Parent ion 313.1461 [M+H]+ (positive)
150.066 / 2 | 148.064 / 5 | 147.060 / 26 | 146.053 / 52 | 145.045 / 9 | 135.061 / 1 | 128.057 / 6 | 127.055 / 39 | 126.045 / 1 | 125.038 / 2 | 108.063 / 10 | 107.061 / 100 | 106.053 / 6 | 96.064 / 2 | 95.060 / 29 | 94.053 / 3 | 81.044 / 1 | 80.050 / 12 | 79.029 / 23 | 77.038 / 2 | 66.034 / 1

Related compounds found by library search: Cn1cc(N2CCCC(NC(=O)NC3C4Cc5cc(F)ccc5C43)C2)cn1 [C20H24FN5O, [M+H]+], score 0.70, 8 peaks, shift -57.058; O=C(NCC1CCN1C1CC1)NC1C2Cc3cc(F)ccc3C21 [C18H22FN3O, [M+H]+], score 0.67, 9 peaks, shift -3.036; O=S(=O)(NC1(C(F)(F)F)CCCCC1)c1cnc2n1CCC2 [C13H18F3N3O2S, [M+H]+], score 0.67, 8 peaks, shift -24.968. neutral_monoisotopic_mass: 312.1386. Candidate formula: C17H17FN4O. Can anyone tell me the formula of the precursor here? C17H18FN4O+. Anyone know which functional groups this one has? urea, benzene ring, aryl fluoride. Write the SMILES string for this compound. O=C(NCCc1cnccn1)NC1C2Cc3cc(F)ccc3C21. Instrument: Bruker timsTOF Pro 2. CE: 60 eV. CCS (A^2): 176.8.
